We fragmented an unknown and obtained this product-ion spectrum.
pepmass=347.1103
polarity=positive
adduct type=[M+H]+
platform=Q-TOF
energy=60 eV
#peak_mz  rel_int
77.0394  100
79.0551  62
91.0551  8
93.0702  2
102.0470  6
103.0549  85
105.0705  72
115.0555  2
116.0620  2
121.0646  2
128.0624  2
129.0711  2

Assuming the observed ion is [M+H]+, M is 347.1103 - 1.0073 = 346.1030 Da.
94 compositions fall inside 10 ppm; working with C14H22N2O4S2 (+2.7 ppm; RDBE 5).
Main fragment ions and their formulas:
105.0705 C8H9+, loss of C6H14N2O4S2
103.0549 C8H7+, loss of C6H16N2O4S2
102.0470 C8H6+, loss of C6H17N2O4S2
91.0551 C7H7+, loss of C7H16N2O4S2; benzyl/tropylium
79.0551 C6H7+, loss of C8H16N2O4S2
77.0394 C6H5+, loss of C8H18N2O4S2; phenyl
Spectrum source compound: CC(NS(=O)(=O)CC1CC1)c1cccc(S(=O)(=O)N(C)C)c1, C14H22N2O4S2.
